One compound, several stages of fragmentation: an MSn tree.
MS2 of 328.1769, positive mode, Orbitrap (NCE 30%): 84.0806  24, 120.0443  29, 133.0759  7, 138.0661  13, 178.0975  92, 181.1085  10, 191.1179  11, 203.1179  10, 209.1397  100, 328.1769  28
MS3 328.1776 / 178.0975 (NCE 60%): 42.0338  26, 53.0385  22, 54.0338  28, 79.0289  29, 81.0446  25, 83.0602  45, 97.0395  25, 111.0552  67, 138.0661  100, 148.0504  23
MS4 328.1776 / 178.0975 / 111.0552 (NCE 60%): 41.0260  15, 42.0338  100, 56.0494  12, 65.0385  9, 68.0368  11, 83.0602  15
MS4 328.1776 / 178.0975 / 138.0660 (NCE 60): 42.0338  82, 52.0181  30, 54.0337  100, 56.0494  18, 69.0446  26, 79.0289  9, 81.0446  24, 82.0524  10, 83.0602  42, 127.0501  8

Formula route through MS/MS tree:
C17H22N5O2+, minus C8H10N2O gives C9H12N3O+, minus C4H5N gives C5H7N2O+
C17H22N5O2+, minus C8H10N2O gives C9H12N3O+, minus C3H4 gives C6H8N3O+
Adduct: [M+H]+
Formula: C17H21N5O2
Smiles: COc1nccnc1N1CCC(N(C)C(=O)Cc2cccnc2)C1
